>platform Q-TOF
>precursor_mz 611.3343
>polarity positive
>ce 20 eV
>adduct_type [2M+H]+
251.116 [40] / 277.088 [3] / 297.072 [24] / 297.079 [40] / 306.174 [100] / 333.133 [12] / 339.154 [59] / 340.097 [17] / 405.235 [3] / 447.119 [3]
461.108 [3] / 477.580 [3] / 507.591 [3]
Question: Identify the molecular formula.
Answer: C17H23NO4
